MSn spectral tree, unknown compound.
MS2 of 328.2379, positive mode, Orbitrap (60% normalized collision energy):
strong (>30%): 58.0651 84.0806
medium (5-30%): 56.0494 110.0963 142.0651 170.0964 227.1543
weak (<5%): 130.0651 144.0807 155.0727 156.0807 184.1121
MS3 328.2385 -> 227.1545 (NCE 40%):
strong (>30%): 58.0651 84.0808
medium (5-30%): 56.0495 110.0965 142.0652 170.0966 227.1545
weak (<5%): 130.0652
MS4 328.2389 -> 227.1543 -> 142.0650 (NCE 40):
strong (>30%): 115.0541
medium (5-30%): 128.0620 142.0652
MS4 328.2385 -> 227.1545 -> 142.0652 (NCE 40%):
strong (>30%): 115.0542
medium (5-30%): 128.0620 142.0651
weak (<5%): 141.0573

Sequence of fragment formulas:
C20H30N3O+ -(C5H11NO)-> C15H19N2+ -(C5H11N)-> C10H8N+
C20H30N3O+ -(C5H11NO)-> C15H19N2+ -(C5H11N)-> C10H8N+
{"adduct": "[M+H]+", "formula": "C20H29N3O", "smiles": "CCC(C)NC(=O)C(C)N1CCC(c2c[nH]c3ccccc23)CC1"}
